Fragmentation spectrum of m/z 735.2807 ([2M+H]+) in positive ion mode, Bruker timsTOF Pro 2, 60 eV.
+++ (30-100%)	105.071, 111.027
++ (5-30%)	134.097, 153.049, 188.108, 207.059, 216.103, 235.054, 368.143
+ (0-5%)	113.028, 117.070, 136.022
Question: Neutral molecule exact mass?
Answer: 367.1354
Question: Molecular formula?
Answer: C20H21N3O2S
Question: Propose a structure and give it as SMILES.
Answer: Cc1ccc(Cc2noc(C3CC(=O)N(CCc4ccccc4)C3)n2)s1
